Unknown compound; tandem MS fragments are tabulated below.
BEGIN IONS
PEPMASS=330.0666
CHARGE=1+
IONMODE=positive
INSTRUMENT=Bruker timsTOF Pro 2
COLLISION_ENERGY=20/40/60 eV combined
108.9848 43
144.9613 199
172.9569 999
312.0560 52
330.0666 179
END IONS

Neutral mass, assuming [M+H]+: 330.0666 - 1.0073 = 329.0593 Da.
10 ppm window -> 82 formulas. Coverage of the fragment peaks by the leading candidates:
C9H14F2N3O6P +1.5 ppm, 100%
C12H16N3O4PS -1.8 ppm, 100%
C15H17Cl2NO3 +2.4 ppm, 100%
Rather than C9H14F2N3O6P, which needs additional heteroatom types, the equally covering C15H17Cl2NO3 is selected (+2.4 ppm, RDBE 7).
How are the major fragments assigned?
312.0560 C15H16Cl2NO2+, loss of water (H2O)
172.9569 C7H3Cl2O+, loss of C8H15NO2
144.9613 C6H3Cl2+, loss of C9H15NO3
108.9848 C6H2Cl+, loss of C9H16ClNO3
Fragment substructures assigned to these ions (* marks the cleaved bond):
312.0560 *C(=O)CC1CCCN(C(=O)c2ccc(Cl)cc2Cl)CC1
172.9569 *C(=O)c1ccc(Cl)cc1Cl
144.9613 *c1ccc(Cl)cc1Cl
The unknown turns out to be 2-[1-(2,4-dichlorobenzoyl)azepan-4-yl]acetic acid; its formula is C15H17Cl2NO3 and its SMILES is O=C(O)CC1CCCN(C(=O)c2ccc(Cl)cc2Cl)CC1.
